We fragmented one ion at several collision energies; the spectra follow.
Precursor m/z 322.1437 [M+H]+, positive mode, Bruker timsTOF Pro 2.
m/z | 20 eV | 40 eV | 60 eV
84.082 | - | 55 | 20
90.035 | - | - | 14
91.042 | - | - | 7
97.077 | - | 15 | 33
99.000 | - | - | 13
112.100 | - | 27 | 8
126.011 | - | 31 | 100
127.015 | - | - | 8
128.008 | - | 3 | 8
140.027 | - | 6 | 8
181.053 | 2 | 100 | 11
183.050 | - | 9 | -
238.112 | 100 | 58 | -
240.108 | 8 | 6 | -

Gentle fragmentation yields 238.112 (C12H17ClN3+) as the main ion, while stronger fragmentation makes 126.011 (C6H5ClN+) the main ion.
Which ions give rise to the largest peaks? 238.112 C12H17ClN3+, 181.053 C9H10ClN2+, 126.011 C6H5ClN+, 112.100 C6H12N2+, 97.077 C5H9N2+, 90.035 C6H4N+, 84.082 C5H10N+. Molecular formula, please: C15H20ClN5O. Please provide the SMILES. Cc1noc(C(C)N2CCN(Cc3ccncc3Cl)CC2)n1.
